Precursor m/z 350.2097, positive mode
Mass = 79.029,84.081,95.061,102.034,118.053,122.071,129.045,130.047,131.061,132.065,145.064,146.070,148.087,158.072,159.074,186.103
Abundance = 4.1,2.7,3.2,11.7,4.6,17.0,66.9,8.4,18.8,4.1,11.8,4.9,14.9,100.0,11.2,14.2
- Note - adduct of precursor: [M+H]+
- Computed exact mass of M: 349.2015
- Possible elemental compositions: C16H32FN3S2 (+0.7 ppm), C17H32ClNO4 (+1.3 ppm), C19H23N7 (+2.7 ppm), C14H29FN5O2P (-5.3 ppm), C12H28N7O3P (+9.4 ppm); 27 CHNOPSFCl formulas within 10 ppm
- Which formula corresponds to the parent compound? C19H23N7
- What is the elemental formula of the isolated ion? C19H24N7+
- Fragment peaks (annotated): 158.072 C9H8N3+; 148.087 C8H10N3+; 131.061 C8H7N2+; 129.045 C8H5N2+; 122.071 C6H8N3+
- Please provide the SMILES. c1cnc(N2CCN(CCCNc3cnc4ccccc4n3)CC2)nc1
- MS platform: Bruker timsTOF Pro 2
- Which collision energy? 60 eV
- Collision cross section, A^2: 182.3
